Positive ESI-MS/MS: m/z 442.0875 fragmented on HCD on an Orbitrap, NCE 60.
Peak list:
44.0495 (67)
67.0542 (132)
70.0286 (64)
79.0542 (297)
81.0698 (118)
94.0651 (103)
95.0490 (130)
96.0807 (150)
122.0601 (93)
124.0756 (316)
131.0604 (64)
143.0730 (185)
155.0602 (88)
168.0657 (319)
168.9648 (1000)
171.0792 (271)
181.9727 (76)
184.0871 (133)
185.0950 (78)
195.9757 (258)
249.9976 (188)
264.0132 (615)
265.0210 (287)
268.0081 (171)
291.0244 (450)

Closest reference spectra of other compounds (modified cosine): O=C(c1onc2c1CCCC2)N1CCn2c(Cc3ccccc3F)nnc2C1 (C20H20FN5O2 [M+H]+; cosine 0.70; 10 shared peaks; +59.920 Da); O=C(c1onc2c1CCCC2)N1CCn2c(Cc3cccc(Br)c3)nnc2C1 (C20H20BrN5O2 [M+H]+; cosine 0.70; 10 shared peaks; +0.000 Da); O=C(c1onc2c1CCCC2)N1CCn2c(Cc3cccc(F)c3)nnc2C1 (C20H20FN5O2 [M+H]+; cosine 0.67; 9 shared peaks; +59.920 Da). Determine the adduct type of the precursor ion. [M+H]+. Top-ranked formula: C20H20BrN5O2. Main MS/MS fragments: 291.0244 C12H12BrN4+; 264.0132 C11H11BrN3+; 168.9648 C7H6Br+; 124.0756 C7H10NO+; 79.0542 C6H7+. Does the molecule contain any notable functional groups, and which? amide, benzene ring, aryl bromide. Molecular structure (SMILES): O=C(c1noc2c1CCCC2)N1CCn2c(Cc3cccc(Br)c3)nnc2C1.
